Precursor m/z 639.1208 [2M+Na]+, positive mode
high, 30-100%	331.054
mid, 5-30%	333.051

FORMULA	C14H16N2O2S2
INSTRUMENT	Bruker timsTOF Pro 2
COLLISION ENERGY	60 eV
CCS	246.2
